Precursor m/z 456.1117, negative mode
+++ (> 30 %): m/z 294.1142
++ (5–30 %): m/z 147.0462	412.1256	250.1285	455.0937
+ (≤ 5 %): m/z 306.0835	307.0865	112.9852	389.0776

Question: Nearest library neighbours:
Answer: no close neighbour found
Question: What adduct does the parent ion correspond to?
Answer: [M+HCOO]-
Question: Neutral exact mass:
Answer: 411.1140
Question: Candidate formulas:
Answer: C22H21NO5S (-1.3 ppm), C15H21N7O3S2 (-3.0 ppm), C21H19FN3O3P (-3.2 ppm), C18H22F5NS2 (+5.1 ppm), C13H24ClF2NO9 (+6.6 ppm); 187 CHNOPSFCl formulas within 10 ppm
Question: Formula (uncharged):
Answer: C22H21NO5S
Question: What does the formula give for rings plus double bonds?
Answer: 13
Question: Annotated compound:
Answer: N-(1,1-dioxo-1lambda6-thiolan-3-yl)-N-[(4-methylphenyl)methyl]-2-oxo-2H-chromene-3-carboxamide
Question: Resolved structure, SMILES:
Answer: Cc1ccc(CN(C(=O)c2cc3ccccc3oc2=O)C2CCS(=O)(=O)C2)cc1
Question: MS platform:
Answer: Bruker timsTOF Pro 2
Question: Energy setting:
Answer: 20 eV
Question: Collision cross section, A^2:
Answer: 206.4
